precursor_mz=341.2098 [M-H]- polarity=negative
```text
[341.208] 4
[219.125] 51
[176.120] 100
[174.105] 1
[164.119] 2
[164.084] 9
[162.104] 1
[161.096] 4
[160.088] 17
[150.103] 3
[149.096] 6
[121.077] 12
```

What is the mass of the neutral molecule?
342.2168
Candidate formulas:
C18H26N6O (+0.8 ppm), C18H34N2S2 (+2.1 ppm), C12H28F2N6O3 (-5.9 ppm), C22H30O3 (-7.1 ppm); 27 CHNOPSFCl formulas within 10 ppm
Which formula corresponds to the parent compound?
C18H26N6O
What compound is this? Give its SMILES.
c1(C(=O)N2CCCCC2c2n[nH]c(C(C)C)n2)cc(C)nnc1CC
Which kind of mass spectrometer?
Bruker timsTOF Pro 2
Collision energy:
40 eV
CCS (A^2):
185.5
